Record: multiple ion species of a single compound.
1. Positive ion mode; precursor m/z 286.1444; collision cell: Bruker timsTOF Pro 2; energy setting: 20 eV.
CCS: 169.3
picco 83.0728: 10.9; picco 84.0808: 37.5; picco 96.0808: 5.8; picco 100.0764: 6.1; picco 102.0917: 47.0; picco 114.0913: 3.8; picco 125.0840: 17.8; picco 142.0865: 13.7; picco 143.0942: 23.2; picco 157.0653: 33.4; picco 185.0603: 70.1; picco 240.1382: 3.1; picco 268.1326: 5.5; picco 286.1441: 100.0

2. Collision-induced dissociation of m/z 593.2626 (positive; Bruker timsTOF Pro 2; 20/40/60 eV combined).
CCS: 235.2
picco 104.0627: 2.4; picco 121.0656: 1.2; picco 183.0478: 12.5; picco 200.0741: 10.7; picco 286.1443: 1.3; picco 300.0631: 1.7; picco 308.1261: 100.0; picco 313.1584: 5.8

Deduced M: 285.1371 from 286.1444 as [M+H]+, 285.1367 from 593.2626 as [2M+Na]+.
1. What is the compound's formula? C17H19NO3
2. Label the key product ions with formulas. from the [2M+Na]+ precursor, 308.1261 C17H19NNaO3+
3. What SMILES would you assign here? O=C(COc1cccc2ccccc12)N1CCCC(O)C1
4. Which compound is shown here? 1-(3-hydroxypiperidin-1-yl)-2-(naphthalen-1-yloxy)ethan-1-one
